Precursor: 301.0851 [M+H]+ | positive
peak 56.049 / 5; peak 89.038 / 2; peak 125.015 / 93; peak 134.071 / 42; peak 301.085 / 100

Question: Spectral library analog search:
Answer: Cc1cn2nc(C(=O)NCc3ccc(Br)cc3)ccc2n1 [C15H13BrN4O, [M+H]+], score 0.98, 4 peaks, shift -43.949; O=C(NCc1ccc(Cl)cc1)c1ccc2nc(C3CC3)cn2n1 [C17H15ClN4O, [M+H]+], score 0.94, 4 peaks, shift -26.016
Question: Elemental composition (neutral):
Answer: C15H13ClN4O
Question: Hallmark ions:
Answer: 125.015 = chlorobenzyl
Question: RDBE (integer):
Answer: 11
Question: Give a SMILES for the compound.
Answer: Cc1cn2nc(C(=O)NCc3ccccc3Cl)ccc2n1
Question: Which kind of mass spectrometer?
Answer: Orbitrap ID-X
Question: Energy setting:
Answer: NCE 20/45/60 merged
